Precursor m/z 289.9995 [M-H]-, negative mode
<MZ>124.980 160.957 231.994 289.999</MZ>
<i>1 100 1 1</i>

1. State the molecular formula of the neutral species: C11H11Cl2NO4
2. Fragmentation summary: 160.957 C6H3Cl2O-
3. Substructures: carboxylic acid, amide, benzene ring, aryl chloride
4. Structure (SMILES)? CC(NC(=O)COc1ccc(Cl)cc1Cl)C(=O)O
5. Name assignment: 2-[2-(2,4-dichlorophenoxy)acetamido]propanoic acid
6. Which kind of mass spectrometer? Bruker timsTOF Pro 2
7. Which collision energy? 20 eV
8. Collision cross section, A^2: 165.7
